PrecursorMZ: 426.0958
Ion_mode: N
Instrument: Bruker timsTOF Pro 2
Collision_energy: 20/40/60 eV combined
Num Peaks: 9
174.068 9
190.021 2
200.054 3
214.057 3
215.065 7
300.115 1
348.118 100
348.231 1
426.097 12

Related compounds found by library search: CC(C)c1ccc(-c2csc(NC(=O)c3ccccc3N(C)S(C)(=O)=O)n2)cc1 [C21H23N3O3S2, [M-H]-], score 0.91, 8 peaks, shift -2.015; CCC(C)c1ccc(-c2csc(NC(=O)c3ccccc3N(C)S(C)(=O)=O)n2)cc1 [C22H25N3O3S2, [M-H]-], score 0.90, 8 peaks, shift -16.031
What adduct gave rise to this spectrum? [M-H]-
Neutral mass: 427.1024
Formula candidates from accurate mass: C21H19ClFN5S (-0.7 ppm), C14H23Cl2N5O6 (+1.3 ppm), C21H21N3O3S2 (+1.5 ppm), C13H22F5N3O3S2 (+1.9 ppm), C18H15ClFN9O (-9.7 ppm); 234 CHNOPSFCl formulas within 10 ppm
Give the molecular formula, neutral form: C21H21N3O3S2
Fragmentation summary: 348.118 C20H18N3OS-, 215.065 C12H11N2S-
Deduced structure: CN(c1ccccc1C(=O)Nc1nc(-c2ccc3c(c2)CCC3)cs1)S(C)(=O)=O
Which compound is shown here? N-[4-(2,3-dihydro-1H-inden-5-yl)-1,3-thiazol-2-yl]-2-(N-methylmethanesulfonamido)benzamide
